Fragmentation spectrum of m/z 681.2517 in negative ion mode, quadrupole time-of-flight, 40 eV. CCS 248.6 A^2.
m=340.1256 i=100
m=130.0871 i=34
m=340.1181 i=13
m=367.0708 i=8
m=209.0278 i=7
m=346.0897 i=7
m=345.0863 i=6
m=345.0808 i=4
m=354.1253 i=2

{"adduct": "[2M-H]-", "formula": "C16H23NO5S", "fragments": "209.0278 C10H9O3S-, 130.0871 C6H12NO2-", "rdbe": "6", "smiles": "CCS(=O)(=O)c1cccc(CC(=O)NC(CC(C)C)C(=O)O)c1"}
